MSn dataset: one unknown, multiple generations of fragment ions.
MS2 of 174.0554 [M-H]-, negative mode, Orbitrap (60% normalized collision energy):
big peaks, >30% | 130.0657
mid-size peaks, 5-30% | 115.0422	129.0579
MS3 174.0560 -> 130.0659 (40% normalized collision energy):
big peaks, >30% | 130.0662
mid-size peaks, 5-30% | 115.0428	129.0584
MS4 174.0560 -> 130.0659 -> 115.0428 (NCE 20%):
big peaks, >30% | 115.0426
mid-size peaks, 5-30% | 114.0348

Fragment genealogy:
C10H8NO2- -(CO2)-> C9H8N- -(CH3)-> C8H5N-
FORMULA	C10H9NO2
SMILES	Cc1cccc2[nH]cc(C(=O)O)c12
